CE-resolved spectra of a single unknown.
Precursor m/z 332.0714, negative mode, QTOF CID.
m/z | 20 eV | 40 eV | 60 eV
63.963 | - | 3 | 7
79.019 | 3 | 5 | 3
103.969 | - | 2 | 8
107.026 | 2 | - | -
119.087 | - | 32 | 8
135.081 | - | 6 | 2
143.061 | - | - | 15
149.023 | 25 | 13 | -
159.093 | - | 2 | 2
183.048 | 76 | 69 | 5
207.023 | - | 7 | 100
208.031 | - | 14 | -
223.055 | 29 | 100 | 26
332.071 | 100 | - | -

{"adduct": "[M-H]-", "fragments": "183.048 C9H11O2S-, 119.087 C9H11-", "formula": "C15H15N3O4S", "name": "N-[5-(furan-2-yl)-1,3,4-oxadiazol-2-yl]-4-(propan-2-yl)benzene-1-sulfonamide", "smiles": "CC(C)c1ccc(S(=O)(=O)Nc2nnc(-c3ccco3)o2)cc1"}
